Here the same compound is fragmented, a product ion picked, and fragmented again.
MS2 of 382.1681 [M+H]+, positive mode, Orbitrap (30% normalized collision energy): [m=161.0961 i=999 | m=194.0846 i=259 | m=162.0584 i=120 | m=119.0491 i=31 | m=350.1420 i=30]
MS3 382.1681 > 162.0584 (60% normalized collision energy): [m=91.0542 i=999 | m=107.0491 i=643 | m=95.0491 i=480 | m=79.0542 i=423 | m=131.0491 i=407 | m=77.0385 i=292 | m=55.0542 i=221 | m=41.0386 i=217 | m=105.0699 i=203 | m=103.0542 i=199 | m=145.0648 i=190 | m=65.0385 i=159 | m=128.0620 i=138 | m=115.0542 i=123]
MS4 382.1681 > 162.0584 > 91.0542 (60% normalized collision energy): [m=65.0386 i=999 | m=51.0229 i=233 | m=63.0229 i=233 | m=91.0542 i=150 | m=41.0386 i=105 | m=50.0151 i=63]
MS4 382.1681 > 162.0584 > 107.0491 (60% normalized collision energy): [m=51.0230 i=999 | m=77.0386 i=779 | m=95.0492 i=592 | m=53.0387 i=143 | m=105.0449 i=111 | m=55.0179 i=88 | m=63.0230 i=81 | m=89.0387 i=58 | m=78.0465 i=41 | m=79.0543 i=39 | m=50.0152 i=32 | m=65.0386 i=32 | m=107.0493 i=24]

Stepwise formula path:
C19H28NO5S+ -(C13H16O3)-> C6H12NO2S+
Which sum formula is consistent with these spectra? C19H27NO5S. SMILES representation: C1(C)(C)CC(C(=O)N(CCOC)C2CCS(=O)(=O)C2)c2ccccc2O1.
